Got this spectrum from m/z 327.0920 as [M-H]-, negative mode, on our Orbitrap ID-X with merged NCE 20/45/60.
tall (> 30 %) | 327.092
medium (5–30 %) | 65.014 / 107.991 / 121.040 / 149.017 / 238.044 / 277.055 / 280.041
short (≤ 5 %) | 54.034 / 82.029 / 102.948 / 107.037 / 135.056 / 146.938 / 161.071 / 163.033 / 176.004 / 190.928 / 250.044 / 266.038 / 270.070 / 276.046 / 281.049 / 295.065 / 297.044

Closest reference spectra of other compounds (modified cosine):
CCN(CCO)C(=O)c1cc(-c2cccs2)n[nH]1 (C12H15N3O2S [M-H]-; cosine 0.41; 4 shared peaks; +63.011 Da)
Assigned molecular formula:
C16H16N4O2S
For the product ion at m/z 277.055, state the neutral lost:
CH6O2
Structure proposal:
COc1ncccc1CN(C)C(=O)c1cc(-c2cccs2)[nH]n1
Q: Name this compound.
N-[(2-METHOXYPYRIDIN-3-YL)METHYL]-N-METHYL-3-(THIOPHEN-2-YL)-1H-PYRAZOLE-5-CARBOXAMIDE
